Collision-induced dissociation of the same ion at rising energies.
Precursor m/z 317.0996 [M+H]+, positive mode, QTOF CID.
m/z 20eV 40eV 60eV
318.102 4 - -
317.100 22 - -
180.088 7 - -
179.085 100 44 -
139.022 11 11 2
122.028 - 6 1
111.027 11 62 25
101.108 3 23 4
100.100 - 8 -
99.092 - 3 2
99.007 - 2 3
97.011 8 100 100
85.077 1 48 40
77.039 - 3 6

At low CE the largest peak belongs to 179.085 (C6H15N2O2S+); by high CE, 97.011 (C5H5S+) is largest.
- Give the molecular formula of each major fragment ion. 179.085 C6H15N2O2S+; 139.022 C7H7OS+; 111.027 C6H7S+; 101.108 C5H13N2+; 97.011 C5H5S+
- From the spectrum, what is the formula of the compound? C13H20N2O3S2
- Which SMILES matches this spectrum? CC1CN(C(=O)CCc2ccsc2)CCN1S(C)(=O)=O
